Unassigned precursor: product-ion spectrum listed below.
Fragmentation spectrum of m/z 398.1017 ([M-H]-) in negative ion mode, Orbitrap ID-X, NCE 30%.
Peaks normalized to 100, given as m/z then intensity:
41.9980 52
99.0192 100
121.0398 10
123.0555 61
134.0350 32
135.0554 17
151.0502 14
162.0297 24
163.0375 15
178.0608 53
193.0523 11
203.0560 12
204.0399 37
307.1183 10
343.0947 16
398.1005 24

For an [M-H]- ion, the uncharged species has mass 398.1017 + 1.0073 = 399.1090 Da.
Taking C19H18ClN5O3 from the 86 candidates at 5 ppm (-2.1 ppm error, RDBE 13).
Sub-formulas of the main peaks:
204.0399 C9H6N3O3-, loss of C10H11ClN2
178.0608 C8H8N3O2-, loss of C11H9ClN2O
162.0297 C7H4N3O2-, loss of C12H13ClN2O
134.0350 C6H4N3O-, loss of C13H13ClN2O2
41.9980 CNO-, loss of C18H17ClN4O2; cyanate
Each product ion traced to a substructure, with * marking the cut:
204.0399 *C(=O)Cn1nc(C)c2c(C)onc2c1=O
178.0608 *Cn1nc(C)c2c(C)onc2c1=O
162.0297 *n1nc(C)c2c(C)onc2c1=O
Final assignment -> N-[2-(5-CHLORO-1H-INDOL-3-YL)ETHYL]-2-{3,4-DIMETHYL-7-OXO-6H,7H-[1,2]OXAZOLO[3,4-D]PYRIDAZIN-6-YL}ACETAMIDE, C19H18ClN5O3, Cc1nn(CC(=O)NCCc2c[nH]c3ccc(Cl)cc23)c(=O)c2noc(C)c12
Compound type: Indoles and derivatives / Indoles
